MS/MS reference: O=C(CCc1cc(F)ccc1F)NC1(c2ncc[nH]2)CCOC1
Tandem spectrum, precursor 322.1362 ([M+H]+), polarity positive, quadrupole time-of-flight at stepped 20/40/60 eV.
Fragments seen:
faint (≤ 5 %) | 155.082
moderate (5–30 %) | 154.098; 141.052 [C8H7F2+]; 108.068 [C6H8N2+]; 107.061 [C6H7N2+]; 109.040; 119.061; 121.045; 186.073 [C9H10F2NO+]; 95.061; 101.039 [C8H5+]; 127.036 [C7H5F2+]; 81.045 [C4H5N2+]
intense (> 30 %) | 137.072; 322.137 [C16H18F2N3O2+]; 109.077
